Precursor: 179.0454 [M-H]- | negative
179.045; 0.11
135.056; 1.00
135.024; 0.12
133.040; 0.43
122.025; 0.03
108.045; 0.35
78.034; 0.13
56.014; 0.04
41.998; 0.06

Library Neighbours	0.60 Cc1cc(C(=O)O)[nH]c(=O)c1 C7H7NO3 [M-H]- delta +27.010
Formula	C8H8N2O3
Diagnostic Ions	41.998 = cyanate
Rdbe	6
Smiles	O=C(O)CNC(=O)c1cccnc1
Name	Nicotinuric acid
Instrument	Orbitrap ID-X
Collision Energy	30% (normalized)
